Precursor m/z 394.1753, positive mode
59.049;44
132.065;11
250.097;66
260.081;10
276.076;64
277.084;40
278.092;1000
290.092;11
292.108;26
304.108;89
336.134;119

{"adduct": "[M+H]+", "formula": "C22H23N3O4", "precursor_ion": "C22H24N3O4+", "fragments": "336.134 C19H18N3O3+, 304.108 C18H14N3O2+, 278.092 C16H12N3O2+", "smiles": "C#Cc1cccc(Nc2ncnc3cc(OCCOC)c(OCCOC)cc23)c1", "name": "Erlotinib", "instrument": "Orbitrap ID-X", "collision_energy": "45% (normalized)"}
